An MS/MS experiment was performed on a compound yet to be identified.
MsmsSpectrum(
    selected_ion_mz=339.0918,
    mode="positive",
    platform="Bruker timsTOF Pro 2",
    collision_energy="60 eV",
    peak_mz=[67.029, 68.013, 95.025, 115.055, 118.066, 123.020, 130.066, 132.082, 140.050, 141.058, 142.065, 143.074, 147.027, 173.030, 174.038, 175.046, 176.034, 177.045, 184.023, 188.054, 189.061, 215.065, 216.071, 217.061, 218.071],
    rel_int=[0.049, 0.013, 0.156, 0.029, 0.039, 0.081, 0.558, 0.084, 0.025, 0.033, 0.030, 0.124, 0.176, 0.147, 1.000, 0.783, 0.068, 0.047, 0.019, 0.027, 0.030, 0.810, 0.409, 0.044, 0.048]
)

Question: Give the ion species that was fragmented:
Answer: [M+H]+
Question: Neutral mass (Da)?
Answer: 338.0837
Question: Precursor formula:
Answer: C17H15N4O2S+
Question: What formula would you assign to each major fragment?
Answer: 215.065 C12H11N2S+; 175.046 C10H9NS+; 174.038 C10H8NS+
Question: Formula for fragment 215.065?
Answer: C12H11N2S+
Question: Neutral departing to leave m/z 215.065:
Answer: C5H4N2O2
Question: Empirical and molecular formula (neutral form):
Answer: C17H14N4O2S
Question: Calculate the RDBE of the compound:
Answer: 13
Question: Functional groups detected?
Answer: amide, benzene ring, thiazole
Question: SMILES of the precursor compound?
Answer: Cc1nc(-c2ccc3c(c2)CCN3C(=O)c2ccc(=O)[nH]n2)cs1
